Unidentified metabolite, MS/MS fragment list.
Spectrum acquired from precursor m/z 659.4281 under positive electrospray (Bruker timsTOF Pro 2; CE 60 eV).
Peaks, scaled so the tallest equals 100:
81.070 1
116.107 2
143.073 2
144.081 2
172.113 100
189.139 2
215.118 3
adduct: [2M+H]+
formula: C19H27N3O2
smiles: CCc1cccc2c(CCNC(=O)NC3CCC(O)CC3)c[nH]c12
